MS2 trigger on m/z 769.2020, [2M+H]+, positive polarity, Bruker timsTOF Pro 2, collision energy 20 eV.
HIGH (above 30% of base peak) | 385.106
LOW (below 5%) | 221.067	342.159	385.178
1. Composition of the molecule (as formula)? C19H17ClN4O3
2. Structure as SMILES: Cc1cc(C(=O)NCC2(c3ccc(Cl)cc3)CC2)nc2nc(O)[nH]c(=O)c12
3. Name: N-{[1-(4-chlorophenyl)cyclopropyl]methyl}-2-hydroxy-5-methyl-4-oxo-3H,4H-pyrido[2,3-d]pyrimidine-7-carboxamide
